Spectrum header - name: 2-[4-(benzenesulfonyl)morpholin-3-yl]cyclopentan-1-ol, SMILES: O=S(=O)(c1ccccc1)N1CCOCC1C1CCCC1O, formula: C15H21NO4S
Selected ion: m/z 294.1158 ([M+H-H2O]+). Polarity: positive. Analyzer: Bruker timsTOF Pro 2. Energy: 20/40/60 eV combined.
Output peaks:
medium | 294.116,168.103,108.082,110.097,124.077,94.066,79.055,125.007,122.097,93.071,136.113,95.087
tall | 77.039,226.054,184.044,152.108,153.116,141.002,212.039,84.045
